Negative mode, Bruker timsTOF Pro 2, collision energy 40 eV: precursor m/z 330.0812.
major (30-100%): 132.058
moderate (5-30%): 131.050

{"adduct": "[M-H]-", "formula": "C17H17NO4S", "groups": "carboxylic acid; lactam; methoxy; benzene ring; thiophene", "smiles": "O=C(O)C1CC(=O)N(Cc2ccsc2)C1c1ccc(OC)cc1"}
